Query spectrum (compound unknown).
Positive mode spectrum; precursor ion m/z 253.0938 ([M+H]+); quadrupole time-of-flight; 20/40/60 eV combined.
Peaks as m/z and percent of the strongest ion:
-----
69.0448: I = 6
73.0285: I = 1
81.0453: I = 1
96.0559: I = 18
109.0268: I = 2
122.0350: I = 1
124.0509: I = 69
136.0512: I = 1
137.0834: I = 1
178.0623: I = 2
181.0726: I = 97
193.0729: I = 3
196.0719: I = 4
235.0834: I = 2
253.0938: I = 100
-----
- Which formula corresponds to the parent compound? C10H12N4O4
- What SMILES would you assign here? Cn1c(=O)c2c(ncn2CCC(=O)O)n(C)c1=O
